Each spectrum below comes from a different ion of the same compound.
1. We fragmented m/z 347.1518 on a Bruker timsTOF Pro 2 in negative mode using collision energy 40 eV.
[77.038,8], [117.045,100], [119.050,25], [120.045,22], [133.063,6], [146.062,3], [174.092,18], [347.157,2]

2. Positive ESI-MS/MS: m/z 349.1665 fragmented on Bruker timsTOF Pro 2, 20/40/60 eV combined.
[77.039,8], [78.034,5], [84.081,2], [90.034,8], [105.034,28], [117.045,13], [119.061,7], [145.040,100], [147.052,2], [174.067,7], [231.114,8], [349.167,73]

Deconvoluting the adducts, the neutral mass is 348.1591 from 347.1518 as [M-H]-, 348.1592 from 349.1665 as [M+H]+.
{"formula": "C20H20N4O2", "fragments": "from the [M-H]- precursor, 174.092 C11H12NO-, 120.045 C7H6NO-, 119.050 C8H7O-, 117.045 C7H5N2-, 77.038 C6H5-", "smiles": "O=C(NC1CCN(C(=O)c2cnc3ccccn23)CC1)c1ccccc1"}
